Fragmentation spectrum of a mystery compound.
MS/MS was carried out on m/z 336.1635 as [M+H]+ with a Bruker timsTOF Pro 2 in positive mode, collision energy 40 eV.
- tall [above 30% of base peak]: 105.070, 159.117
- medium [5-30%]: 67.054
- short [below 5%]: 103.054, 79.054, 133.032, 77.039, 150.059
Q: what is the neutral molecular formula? C18H25NO3S. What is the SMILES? Cc1cccc(C2(C(=O)NCC3CCS(=O)(=O)C3)CCCC2)c1.
